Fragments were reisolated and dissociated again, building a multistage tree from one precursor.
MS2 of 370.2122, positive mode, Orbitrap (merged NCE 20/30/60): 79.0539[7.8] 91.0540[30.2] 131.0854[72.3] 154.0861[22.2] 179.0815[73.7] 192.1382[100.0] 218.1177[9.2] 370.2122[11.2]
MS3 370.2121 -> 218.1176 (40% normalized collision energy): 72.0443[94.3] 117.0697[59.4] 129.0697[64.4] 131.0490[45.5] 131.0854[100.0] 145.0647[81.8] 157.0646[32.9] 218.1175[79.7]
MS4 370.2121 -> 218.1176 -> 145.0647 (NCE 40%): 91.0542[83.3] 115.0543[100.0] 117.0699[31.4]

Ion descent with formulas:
C21H28N3O3+ -(C8H12N2O)-> C13H16NO2+ -(C3H7NO)-> C10H9O+
- Ion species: [M+H]+
- So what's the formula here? C21H27N3O3
- 2D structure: O=C(NCc1noc2c1CCCC2)N1CCOC(CCc2ccccc2)C1
